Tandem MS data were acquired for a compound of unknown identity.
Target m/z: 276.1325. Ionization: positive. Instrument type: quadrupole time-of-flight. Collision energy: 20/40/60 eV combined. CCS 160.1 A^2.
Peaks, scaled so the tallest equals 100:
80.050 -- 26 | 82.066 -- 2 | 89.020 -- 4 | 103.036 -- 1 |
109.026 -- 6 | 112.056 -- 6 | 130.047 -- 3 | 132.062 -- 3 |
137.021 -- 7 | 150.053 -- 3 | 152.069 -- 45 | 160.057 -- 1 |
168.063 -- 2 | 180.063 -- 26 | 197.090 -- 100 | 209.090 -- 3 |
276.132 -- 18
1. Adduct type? [M+H]+
2. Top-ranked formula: C12H16F3N3O
3. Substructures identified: amide; tertiary amine; pyrrolidine; trifluoromethyl
4. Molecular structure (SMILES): CN1CC(C(=O)NCc2ccc[nH]2)C(C(F)(F)F)C1
5. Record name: (3S,4S)-1-methyl-N-[(1H-pyrrol-2-yl)methyl]-4-(trifluoromethyl)pyrrolidine-3-carboxamide
